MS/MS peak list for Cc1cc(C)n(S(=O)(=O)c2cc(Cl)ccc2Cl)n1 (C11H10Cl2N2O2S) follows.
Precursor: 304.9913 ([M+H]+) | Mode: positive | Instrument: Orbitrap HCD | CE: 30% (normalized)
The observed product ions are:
```
95.060=60 <C5H7N2+>
96.068=168 <C5H8N2+>
126.994=85
128.002=120
164.933=43 <C5H3Cl2S+>
172.967=934
208.923=999 <C6H3Cl2O2S+>
304.992=242 <C11H11Cl2N2O2S+>
```
